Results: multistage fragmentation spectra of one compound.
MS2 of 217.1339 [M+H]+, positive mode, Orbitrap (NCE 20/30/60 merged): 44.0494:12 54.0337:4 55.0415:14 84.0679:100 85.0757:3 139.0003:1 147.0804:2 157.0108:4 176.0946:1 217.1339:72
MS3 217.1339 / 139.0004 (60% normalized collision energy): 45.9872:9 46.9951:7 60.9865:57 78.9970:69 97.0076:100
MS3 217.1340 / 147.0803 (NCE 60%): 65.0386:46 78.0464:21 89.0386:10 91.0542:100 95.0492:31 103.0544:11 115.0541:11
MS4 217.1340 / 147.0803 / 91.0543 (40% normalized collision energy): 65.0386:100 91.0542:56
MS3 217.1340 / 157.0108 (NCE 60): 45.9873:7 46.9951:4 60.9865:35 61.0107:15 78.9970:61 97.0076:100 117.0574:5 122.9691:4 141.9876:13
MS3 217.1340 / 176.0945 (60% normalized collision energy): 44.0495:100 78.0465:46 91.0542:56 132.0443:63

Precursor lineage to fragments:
C13H17N2O+, minus C3H6N2 gives C10H11O+, minus C3H4O gives C7H7+
C13H17N2O+, minus C3H5 gives C10H12N2O+
1. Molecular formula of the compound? C13H16N2O
2. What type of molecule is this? Benzenoids / Phenol ethers
3. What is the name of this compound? cirazoline
4. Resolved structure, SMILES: c1ccc(C2CC2)c(OCC2=NCCN2)c1
